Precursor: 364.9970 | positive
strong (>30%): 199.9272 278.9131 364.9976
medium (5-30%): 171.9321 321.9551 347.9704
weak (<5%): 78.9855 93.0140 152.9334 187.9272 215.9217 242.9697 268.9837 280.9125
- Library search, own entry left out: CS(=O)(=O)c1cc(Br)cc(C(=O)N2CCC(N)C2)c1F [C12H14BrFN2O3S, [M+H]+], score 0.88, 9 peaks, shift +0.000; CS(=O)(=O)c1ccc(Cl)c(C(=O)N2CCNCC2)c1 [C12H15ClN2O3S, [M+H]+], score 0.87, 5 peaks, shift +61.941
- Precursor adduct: [M+H]+
- Neutral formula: C12H14BrFN2O3S
- Label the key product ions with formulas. 347.9704 C12H12BrFNO3S+, 321.9551 C10H10BrFNO3S+, 278.9131 C8H5BrFO3S+, 199.9272 C7H2BrFO+, 171.9321 C6H2BrF+
- Which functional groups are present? amide, sulfone, secondary amine, benzene ring, piperazine, aryl fluoride, aryl bromide
- Tentative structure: N1(C(=O)c2cc(Br)cc(S(C)(=O)=O)c2F)CCNCC1
- MS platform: Bruker timsTOF Pro 2
- Collision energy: 20/40/60 eV combined
- CCS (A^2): 181.8
